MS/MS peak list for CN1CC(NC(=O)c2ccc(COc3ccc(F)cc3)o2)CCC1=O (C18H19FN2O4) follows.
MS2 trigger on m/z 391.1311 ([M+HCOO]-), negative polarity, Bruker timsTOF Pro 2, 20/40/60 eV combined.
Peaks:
(80.026,5) = C5H4O-; (111.025,37) = C6H4FO-; (123.031,4); (123.034,5); (136.040,3) = C7H6NO2-; (191.049,6); (191.059,3); (192.057,4); (233.098,7); (234.100,28); (234.106,4); (345.127,100) = C18H18FN2O4-; (346.122,4); (346.126,7); (347.116,2)
Collision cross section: 194.0
